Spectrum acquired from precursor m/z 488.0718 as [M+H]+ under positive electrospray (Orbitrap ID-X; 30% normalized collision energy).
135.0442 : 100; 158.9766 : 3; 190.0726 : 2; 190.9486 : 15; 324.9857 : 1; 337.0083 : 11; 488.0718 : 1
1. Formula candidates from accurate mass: C22H15F2N3O6S (-0.9 ppm), C22H19Cl2N5O2S (+1.8 ppm), C15H12F3N9O5S (+2.3 ppm), C17H19ClFN7O3S2 (-3.7 ppm); 227 CHNOPSFCl formulas within 5 ppm
2. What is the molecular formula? C22H19Cl2N5O2S
3. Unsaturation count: 15
4. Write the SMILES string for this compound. COc1ccc(C(=O)NCCc2nnc3ccc(SCc4ccc(Cl)cc4Cl)nn23)cc1
